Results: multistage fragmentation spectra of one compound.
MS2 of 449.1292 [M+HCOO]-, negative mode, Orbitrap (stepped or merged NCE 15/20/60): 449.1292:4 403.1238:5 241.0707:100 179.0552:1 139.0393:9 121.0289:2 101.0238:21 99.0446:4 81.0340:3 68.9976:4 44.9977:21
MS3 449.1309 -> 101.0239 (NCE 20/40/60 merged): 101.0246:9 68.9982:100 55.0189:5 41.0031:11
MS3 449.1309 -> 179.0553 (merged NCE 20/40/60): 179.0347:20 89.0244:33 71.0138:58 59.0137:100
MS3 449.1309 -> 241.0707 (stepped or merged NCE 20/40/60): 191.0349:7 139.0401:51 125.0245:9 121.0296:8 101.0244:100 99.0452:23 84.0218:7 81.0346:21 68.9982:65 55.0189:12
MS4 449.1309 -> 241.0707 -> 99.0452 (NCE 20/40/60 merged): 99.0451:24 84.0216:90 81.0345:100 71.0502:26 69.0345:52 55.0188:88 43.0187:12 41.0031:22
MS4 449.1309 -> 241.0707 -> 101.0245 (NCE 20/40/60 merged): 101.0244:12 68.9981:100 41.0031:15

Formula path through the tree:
C18H25O13- -(C14H20O10)-> C4H5O3-
C18H25O13- -(C12H14O7)-> C6H11O6-
C18H25O13- -(C7H12O7)-> C11H13O6- -(C6H6O4)-> C5H7O2-
C18H25O13- -(C7H12O7)-> C11H13O6- -(C7H8O3)-> C4H5O3-
{"formula": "C17H24O11", "np_class": "Terpenoids; Monoterpenoids; Iridoids monoterpenoids", "smiles": "COC(=O)C1=COC(OC2OC(CO)C(O)C(O)C2O)C2C(CO)=CC(O)C12", "name": "Feretoside", "reported_from": "Gardenia jasminoides, Mussaenda pubescens and 9 more"}
